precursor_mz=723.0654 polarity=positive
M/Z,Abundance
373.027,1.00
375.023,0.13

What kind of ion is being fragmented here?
[2M+Na]+
Formula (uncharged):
C13H13F3N2O2S2
MS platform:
Bruker timsTOF Pro 2
Energy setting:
20/40/60 eV combined
CCS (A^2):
247.1
